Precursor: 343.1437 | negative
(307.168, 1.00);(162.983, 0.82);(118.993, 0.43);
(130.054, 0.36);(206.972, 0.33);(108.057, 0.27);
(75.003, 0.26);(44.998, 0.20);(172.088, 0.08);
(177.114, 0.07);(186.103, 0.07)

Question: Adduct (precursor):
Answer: [M+Cl]-
Question: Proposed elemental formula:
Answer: C17H20N6
Question: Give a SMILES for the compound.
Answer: Cc1nccc(N2CCN(Cc3nc4ccccc4[nH]3)CC2)n1
Question: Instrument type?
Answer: Orbitrap ID-X, MSn scans merged into one pseudo-MS2
Question: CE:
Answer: stepped or merged NCE 15/20/40/60
